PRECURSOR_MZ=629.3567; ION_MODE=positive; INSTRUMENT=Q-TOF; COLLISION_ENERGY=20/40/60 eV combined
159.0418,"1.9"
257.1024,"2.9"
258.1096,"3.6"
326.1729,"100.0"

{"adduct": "[2M+Na]+", "neutral_mass": "303.1834", "formula": "C18H25NO3", "smiles": "c1ccc(OC)c(OC2CCCC2)c1CNC(=O)C1CCC1"}
